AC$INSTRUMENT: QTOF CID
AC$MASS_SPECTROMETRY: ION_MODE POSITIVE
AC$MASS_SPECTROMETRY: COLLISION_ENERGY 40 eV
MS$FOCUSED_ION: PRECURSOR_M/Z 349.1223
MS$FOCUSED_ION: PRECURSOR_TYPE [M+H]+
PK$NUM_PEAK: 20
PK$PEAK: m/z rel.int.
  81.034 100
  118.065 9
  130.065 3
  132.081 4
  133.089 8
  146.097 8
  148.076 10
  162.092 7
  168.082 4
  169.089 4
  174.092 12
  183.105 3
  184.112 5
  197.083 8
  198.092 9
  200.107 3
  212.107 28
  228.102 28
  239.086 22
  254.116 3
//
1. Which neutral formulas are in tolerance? C17H20N2O4S (+1.9 ppm), C12H27Cl2N2O3P (+4.0 ppm), C11H22F2N2O6S (-4.7 ppm), C18H21FN2S2 (+5.8 ppm); 91 CHNOPSFCl formulas within 10 ppm
2. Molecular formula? C17H20N2O4S
3. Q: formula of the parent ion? C17H21N2O4S+
4. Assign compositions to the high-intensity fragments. 239.086 C11H15N2O2S+; 174.092 C11H12NO+; 148.076 C9H10NO+; 118.065 C8H8N+; 81.034 C5H5O+
5. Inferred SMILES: CC(=O)N1c2ccc(S(=O)(=O)N(C)Cc3ccoc3)cc2CC1C
